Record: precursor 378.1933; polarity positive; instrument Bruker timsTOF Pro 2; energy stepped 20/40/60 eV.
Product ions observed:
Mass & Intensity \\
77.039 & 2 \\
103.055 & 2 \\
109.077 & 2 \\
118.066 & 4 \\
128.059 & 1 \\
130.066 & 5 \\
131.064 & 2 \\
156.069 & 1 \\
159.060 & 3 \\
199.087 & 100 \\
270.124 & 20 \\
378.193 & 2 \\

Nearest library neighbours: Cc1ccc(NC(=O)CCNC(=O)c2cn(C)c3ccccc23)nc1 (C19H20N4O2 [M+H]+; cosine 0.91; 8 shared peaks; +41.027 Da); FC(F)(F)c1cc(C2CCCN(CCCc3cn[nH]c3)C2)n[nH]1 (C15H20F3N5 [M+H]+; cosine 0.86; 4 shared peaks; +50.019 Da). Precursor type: [M+H]+. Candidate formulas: C21H23N5O2 (+2.2 ppm), C15H25F2N5O4 (-3.8 ppm), C15H27F4NO5 (+9.2 ppm); 60 CHNOPSFCl formulas within 10 ppm. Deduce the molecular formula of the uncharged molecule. C21H23N5O2. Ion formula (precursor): C21H24N5O2+. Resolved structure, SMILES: Cc1ccnc(NC(=O)CN(C)C(=O)c2c(C)nn(-c3ccccc3)c2C)c1.
